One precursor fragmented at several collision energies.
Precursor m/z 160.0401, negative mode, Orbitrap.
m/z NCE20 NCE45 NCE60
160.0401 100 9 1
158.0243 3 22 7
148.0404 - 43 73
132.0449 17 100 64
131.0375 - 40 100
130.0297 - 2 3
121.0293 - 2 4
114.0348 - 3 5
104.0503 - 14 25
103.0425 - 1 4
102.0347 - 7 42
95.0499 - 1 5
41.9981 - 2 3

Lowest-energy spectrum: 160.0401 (C9H6NO2-) on top. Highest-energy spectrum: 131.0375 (C8H5NO-) on top.
What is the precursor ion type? [M-H]-. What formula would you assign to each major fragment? 132.0449 C8H6NO-, 131.0375 C8H5NO-, 104.0503 C7H6N-, 102.0347 C7H4N-. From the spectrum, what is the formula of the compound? C9H7NO2. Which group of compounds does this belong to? Hydroxyindoles. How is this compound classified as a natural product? Alkaloids > Tryptophan alkaloids > Simple indole alkaloids. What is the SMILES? O=Cc1c[nH]c2cccc(O)c12. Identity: 4-hydroxy-1H-indole-3-carbaldehyde.
